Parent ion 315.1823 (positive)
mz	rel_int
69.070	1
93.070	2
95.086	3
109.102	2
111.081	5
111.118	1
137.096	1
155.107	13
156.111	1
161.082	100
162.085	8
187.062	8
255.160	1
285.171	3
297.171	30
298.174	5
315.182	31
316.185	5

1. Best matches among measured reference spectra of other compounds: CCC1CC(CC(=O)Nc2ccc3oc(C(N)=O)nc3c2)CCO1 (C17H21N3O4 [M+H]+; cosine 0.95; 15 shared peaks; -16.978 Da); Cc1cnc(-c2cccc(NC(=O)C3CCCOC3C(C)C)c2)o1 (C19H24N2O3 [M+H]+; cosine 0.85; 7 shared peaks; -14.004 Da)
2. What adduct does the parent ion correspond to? [M+H]+
3. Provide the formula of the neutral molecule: C17H22N4O2
4. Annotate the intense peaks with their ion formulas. 297.171 C17H21N4O+; 187.062 C9H7N4O+; 161.082 C8H9N4+; 155.107 C9H15O2+; 111.081 C7H11O+
5. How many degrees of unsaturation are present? 9
6. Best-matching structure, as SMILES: CCC1CC(CC(=O)Nc2cccc(-c3nnc[nH]3)c2)CCO1
7. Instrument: Bruker timsTOF Pro 2
8. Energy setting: 20 eV
9. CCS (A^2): 181.6
